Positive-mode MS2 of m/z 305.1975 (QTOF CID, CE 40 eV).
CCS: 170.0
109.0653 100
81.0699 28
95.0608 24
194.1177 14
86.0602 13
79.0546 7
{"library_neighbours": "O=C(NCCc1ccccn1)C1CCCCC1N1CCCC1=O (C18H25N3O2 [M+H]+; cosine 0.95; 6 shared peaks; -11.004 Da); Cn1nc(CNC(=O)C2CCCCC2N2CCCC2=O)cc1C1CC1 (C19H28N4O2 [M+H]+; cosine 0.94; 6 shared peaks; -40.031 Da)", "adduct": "[M+H]+", "formula": "C16H24N4O2", "smiles": "N(Cc1cn(C)cn1)C(=O)C1CCCCC1N1CCCC1=O"}
